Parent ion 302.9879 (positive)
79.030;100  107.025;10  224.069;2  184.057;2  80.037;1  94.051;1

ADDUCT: [M+H]+
FORMULA: C12H7BrN4O
RDBE: 11
SMILES: Brc1ccccc1-c1noc(-c2cnccn2)n1
INSTRUMENT: Bruker timsTOF Pro 2
COLLISION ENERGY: 40 eV
CCS: 151.1
